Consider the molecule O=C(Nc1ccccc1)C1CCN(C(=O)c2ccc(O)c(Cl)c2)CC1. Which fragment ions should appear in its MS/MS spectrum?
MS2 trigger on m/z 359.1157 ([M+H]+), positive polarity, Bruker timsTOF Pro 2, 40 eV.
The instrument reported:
84.081 38
99.000 56
112.076 241
126.995 64
154.990 999
